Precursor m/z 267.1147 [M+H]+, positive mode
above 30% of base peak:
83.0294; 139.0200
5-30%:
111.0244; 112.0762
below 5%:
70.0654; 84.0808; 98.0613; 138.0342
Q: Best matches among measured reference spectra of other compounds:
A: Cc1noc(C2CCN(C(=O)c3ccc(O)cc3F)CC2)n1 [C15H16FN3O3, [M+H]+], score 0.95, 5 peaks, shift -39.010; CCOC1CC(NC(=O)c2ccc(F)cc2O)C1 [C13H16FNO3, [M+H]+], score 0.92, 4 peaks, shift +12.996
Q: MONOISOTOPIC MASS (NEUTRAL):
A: 266.1067
Q: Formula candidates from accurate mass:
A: C13H15FN2O3 (+2.8 ppm), C13H15F5 (-7.4 ppm), C8H15F5N2O2 (+7.7 ppm), C10H19FN2O3S (-9.8 ppm); 21 CHNOPSFCl formulas within 10 ppm
Q: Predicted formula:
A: C13H15FN2O3
Q: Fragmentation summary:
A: 139.0200 C7H4FO2+; 111.0244 C6H4FO+; 83.0294 C5H4F+
Q: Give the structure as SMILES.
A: C1(NC(=O)c2c(O)cccc2F)CCC(=O)N(C)C1
Q: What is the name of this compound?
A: 2-fluoro-6-hydroxy-N-(1-methyl-6-oxopiperidin-3-yl)benzamide
Q: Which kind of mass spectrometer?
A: Bruker timsTOF Pro 2
Q: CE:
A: 60 eV
Q: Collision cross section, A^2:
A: 160.5
